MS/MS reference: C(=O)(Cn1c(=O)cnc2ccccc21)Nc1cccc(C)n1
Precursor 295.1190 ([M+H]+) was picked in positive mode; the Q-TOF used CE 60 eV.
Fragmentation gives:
strong (>30%): 102.034 129.045
medium (5-30%): 92.050 109.077
weak (<5%): 75.023 120.045 121.077 132.045 159.056
